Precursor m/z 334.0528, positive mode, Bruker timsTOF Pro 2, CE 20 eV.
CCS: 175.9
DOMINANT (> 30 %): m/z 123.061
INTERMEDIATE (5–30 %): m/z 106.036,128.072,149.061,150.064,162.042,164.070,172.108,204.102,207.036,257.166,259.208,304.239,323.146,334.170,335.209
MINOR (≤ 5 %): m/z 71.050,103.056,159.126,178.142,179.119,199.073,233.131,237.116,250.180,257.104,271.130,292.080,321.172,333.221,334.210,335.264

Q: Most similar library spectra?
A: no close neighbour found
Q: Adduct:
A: [M+H]+
Q: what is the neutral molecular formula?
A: C14H11F4NO2S
Q: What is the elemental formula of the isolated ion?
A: C14H12F4NO2S+
Q: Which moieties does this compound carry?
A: sulfonamide, benzene ring, aryl fluoride
Q: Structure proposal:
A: O=S(=O)(NCCc1ccccc1F)c1ccc(F)c(F)c1F
Q: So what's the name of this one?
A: 2,3,4-trifluoro-N-[2-(2-fluorophenyl)ethyl]benzene-1-sulfonamide
